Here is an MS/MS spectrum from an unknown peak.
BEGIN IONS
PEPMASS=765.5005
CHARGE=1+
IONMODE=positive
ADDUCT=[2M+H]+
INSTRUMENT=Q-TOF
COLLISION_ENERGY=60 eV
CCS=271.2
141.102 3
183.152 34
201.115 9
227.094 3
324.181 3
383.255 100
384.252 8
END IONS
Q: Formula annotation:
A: C21H30N6O
Q: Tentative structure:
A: CC(C)N1CCCC(CNC(=O)N2CCn3c(nnc3-c3ccccc3)C2)C1
